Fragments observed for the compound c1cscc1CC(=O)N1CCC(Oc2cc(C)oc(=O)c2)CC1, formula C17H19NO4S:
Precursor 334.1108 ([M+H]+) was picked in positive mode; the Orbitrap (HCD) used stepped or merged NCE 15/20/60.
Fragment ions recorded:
peak_list <- data.frame(mz = c(42.0336, 55.0539, 56.0492, 67.0538, 84.0805, 97.0103, 110.0596, 127.0387, 137.0052, 138.0369, 154.0319, 166.0320, 208.0790, 334.1096),
  rel = c(2.1, 11.2, 14.8, 7.4, 56.8, 18.0, 2.7, 14.8, 5.9, 16.9, 4.0, 44.3, 100.0, 13.6))
